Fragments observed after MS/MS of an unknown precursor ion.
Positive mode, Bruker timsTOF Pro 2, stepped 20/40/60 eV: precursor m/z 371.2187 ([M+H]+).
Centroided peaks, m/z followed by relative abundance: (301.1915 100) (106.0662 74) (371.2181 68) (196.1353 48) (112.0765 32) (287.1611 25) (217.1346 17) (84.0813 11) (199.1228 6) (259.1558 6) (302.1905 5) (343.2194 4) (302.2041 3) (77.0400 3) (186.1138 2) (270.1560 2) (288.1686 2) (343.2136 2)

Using [M+H]+, the arithmetic 371.2187 - 1.0073 gives 370.2114 Da for M.
Mass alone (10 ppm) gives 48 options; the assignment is C19H26N6O2, error -0.8 ppm, RDBE 10.
Subformula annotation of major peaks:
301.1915 C18H25N2O2+, loss of CH2N4
287.1611 C14H19N6O+, loss of C5H8O
217.1346 C13H17N2O+, loss of C6H10N4O
199.1228 C13H15N2+, loss of C6H12N4O2
196.1353 C11H18NO2+, loss of C8H9N5
112.0765 C6H10NO+, loss of C13H17N5O
106.0662 C7H8N+, loss of C12H19N5O2
84.0813 C5H10N+, loss of C14H17N5O2; tetrahydropyridinium (piperidine type)
Fragments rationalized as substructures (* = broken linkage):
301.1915 *Cc1ccc(NC(=O)C2CCN(C(=O)C(C)(C)C)CC2)cc1
287.1611 *N1CCC(C(=O)Nc2ccc(Cc3nnn[nH]3)cc2)CC1
217.1346 *Cc1ccc(NC(=O)C2CCN(*)CC2)cc1
196.1353 *C(=O)C1CCN(C(=O)C(C)(C)C)CC1
Conclusion: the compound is CC(C)(C)C(=O)N1CCC(C(=O)Nc2ccc(Cc3nnn[nH]3)cc2)CC1, formula C19H26N6O2.
